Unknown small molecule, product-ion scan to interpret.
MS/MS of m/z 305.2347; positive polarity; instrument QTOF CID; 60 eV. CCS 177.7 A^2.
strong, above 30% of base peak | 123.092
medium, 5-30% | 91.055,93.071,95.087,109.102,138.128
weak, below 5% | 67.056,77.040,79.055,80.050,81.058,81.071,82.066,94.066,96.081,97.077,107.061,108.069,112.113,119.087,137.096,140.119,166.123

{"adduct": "[M+H]+", "formula": "C17H28N4O", "name": "N-[2-(1,5-dimethyl-1H-pyrazol-3-yl)ethyl]-2-azaspiro[4.5]decane-4-carboxamide", "smiles": "Cc1cc(CCNC(=O)C2CNCC23CCCCC3)nn1C"}
